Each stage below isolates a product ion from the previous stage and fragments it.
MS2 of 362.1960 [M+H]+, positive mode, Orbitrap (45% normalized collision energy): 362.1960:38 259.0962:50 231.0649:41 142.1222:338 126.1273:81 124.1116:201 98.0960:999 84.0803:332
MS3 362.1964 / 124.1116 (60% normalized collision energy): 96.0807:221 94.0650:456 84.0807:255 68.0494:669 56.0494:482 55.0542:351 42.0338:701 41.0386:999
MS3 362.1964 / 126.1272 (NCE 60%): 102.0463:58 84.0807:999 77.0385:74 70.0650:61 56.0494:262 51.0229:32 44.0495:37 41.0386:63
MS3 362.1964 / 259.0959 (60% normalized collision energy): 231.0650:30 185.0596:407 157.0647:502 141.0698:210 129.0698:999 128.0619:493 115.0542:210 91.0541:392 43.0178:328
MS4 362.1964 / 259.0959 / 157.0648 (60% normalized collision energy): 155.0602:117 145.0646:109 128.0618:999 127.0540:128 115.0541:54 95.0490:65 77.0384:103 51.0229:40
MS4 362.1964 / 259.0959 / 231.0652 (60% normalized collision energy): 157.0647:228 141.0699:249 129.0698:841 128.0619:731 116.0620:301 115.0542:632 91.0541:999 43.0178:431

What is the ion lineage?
C20H28NO5+, minus C12H14O5 gives C8H14N+
C20H28NO5+, minus C12H12O5 gives C8H16N+
C20H28NO5+, minus C5H13NO gives C15H15O4+, minus C4H6O3 gives C11H9O+
C20H28NO5+, minus C5H13NO gives C15H15O4+, minus C2H4 gives C13H11O4+
Q: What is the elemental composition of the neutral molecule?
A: C20H27NO5
Q: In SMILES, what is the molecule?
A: CCOC(=O)c1oc2cccc(OCC(O)CN3CCCCC3)c2c1C
Q: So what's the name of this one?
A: Ethyl 4-(2-hydroxy-3-(1-piperidinyl)propoxy)-3-methyl-1-benzofuran-2-carboxylate
